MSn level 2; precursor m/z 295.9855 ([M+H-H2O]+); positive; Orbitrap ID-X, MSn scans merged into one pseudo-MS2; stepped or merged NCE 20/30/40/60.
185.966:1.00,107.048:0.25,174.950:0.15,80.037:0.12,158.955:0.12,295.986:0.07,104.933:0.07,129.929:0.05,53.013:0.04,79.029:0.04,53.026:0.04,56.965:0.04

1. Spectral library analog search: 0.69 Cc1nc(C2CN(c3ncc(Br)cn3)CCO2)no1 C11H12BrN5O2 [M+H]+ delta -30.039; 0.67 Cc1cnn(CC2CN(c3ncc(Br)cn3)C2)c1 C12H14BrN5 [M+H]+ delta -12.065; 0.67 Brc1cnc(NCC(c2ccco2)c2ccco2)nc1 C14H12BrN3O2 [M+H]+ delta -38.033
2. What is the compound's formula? C11H12BrN3OS
3. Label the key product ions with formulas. 185.966 C5H5BrN3+, 158.955 C4H4BrN2+, 107.048 C5H5N3+, 80.037 C4H4N2+, 79.029 C4H3N2+
4. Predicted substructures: alcohol; thiophene; pyrimidine; aryl bromide
5. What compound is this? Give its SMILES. OC(CCNc1ncc(Br)cn1)c1ccsc1
